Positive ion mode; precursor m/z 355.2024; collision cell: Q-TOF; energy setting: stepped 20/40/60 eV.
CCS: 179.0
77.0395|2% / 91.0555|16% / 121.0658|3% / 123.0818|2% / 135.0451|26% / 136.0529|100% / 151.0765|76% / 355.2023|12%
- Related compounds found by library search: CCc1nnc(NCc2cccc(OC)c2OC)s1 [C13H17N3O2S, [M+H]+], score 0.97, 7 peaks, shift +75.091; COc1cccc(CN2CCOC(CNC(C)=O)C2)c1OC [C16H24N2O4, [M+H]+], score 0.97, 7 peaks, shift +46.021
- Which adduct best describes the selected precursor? [M+H]+
- Neutral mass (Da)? 354.1943
- Which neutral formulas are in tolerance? C16H29F3N2OS (-0.4 ppm), C21H26N2O3 (+2.2 ppm), C20H31ClO3 (-3.0 ppm), C21H26F4 (-5.5 ppm), C16H32FO5P (-5.7 ppm); 44 CHNOPSFCl formulas within 10 ppm
- Empirical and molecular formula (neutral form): C21H26N2O3
- Are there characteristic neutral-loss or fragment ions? 91.0555 = benzyl/tropylium
- Contained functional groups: amide, methoxy, secondary amine, benzene ring, pyrrolidine
- SMILES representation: COc1cccc(CNC2CCN(C(=O)Cc3ccccc3)C2)c1OC
